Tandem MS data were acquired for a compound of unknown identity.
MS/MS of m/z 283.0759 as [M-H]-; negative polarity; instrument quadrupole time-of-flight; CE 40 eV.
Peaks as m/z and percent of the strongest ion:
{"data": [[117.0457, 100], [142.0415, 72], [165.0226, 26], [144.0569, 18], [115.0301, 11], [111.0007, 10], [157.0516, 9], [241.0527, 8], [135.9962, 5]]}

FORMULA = C15H13ClN4
GROUPS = aniline nitrogen; benzene ring; pyrimidine; aryl chloride
SMILES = c1(NCc2ccc(Cl)cc2)nc(N)nc2ccccc12
